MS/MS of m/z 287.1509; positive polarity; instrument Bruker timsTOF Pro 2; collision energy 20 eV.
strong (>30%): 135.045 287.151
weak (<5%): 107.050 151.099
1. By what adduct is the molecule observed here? [M+H]+
2. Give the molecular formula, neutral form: C15H18N4O2
3. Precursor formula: C15H19N4O2+
4. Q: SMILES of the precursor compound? Cc1nc(C2CCN(C(=O)c3ccc(C)c(O)c3)C2)n[nH]1
5. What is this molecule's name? 2-methyl-5-[3-(5-methyl-1H-1,2,4-triazol-3-yl)pyrrolidine-1-carbonyl]phenol
